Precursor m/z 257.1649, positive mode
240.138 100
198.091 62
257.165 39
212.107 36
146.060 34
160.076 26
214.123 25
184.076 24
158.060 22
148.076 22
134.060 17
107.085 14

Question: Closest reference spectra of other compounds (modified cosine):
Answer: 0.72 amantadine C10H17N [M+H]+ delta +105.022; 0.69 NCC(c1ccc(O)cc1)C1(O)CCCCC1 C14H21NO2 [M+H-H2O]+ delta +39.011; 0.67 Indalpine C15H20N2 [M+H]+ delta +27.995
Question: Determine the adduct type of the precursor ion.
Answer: [M+H]+
Question: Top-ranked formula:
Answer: C16H20N2O
Question: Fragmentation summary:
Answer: 240.138 C16H18NO+, 214.123 C14H16NO+, 212.107 C14H14NO+, 198.091 C13H12NO+, 184.076 C12H10NO+, 160.076 C10H10NO+, 158.060 C10H8NO+, 146.060 C9H8NO+
Question: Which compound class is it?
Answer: Organoheterocyclic compounds / Phenanthrolines
Question: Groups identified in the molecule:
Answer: secondary amine, pyridine, piperidine
Question: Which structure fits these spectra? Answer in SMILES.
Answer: CC1=CC2Cc3[nH]c(=O)ccc3C3(C1)NCCCC23
Question: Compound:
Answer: huperzine b
Question: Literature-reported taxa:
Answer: Lycopodiastrum casuarinoides, Huperzia serrata and others
Question: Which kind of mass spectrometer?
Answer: Orbitrap ID-X
Question: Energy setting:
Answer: NCE 45
